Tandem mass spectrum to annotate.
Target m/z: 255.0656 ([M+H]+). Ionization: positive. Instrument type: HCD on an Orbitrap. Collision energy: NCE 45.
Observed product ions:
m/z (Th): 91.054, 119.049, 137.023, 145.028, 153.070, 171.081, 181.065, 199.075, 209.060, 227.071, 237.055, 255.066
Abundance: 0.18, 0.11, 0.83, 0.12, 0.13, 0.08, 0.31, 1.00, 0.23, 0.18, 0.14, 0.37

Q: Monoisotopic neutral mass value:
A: 254.0579
Q: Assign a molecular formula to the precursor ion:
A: C15H11O4+
Q: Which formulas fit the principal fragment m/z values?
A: 209.060 C14H9O2+; 199.075 C13H11O2+; 181.065 C13H9O+; 137.023 C7H5O3+; 91.054 C7H7+
Q: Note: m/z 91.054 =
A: C7H7+
Q: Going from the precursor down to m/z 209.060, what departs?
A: CH2O2
Q: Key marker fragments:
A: 91.054 = benzyl/tropylium
Q: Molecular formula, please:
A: C15H10O4
Q: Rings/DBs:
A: 11
Q: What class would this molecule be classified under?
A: Aurone flavonoids
Q: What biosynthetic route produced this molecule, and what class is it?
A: Shikimates and Phenylpropanoids / Flavonoids
Q: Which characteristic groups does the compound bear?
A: ketone, phenol, benzene ring
Q: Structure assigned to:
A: Hispidol
Q: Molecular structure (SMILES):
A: O=C1C(=Cc2ccc(O)cc2)Oc2cc(O)ccc21
